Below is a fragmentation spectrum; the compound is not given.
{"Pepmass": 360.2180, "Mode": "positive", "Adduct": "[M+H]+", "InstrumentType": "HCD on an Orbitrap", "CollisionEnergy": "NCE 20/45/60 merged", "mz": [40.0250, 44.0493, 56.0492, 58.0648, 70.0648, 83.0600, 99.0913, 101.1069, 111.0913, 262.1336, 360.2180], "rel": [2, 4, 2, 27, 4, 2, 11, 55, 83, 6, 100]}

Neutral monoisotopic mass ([M+H]+): 360.2180 - 1.0073 = 359.2107 Da
With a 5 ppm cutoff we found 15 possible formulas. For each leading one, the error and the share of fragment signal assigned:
C14H26F5N5 -0.3 ppm, 99%
C22H25N5 -0.8 ppm, 99%
C14H29N7O2S +1.1 ppm, 99%
C11H30FN7O3S -2.1 ppm, 56%
C19H26FN5O -3.9 ppm, 96%
Result: C22H25N5 (-0.8 ppm, RDBE 13). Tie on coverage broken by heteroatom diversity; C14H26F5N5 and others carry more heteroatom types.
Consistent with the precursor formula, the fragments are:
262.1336 C17H16N3+, loss of C5H10N2
111.0913 C6H11N2+, loss of C16H15N3
101.1069 C5H13N2+, loss of C17H13N3
99.0913 C5H11N2+, loss of C17H15N3
58.0648 C3H8N+, loss of C19H18N4
Substructures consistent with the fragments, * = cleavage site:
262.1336 *C=Nc1nc2c(c(-c3ccccc3)c1C#N)CCCC2
101.1069 *N1CCN(C)CC1
99.0913 *N1CCN(C)CC1
Solution: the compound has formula C22H25N5 and SMILES CN1CCN(C=Nc2nc3c(c(-c4ccccc4)c2C#N)CCCC3)CC1.
